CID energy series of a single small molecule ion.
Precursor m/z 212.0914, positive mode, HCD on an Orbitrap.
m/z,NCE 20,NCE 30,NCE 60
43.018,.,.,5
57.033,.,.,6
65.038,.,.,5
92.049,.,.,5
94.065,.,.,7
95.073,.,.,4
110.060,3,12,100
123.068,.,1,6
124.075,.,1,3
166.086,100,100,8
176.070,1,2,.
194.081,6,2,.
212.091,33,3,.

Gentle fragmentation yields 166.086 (C9H12NO2+) as the main ion, while stronger fragmentation makes 110.060 (C6H8NO+) the main ion.
{"adduct": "[M+H]+", "formula": "C10H13NO4", "smiles": "Cc1cccc(=O)n1CC(C)(O)C(=O)O", "name": "2-hydroxy-2-methyl-3-(6-methyl-2-oxo-1,2-dihydropyridin-1-yl)propanoic acid"}
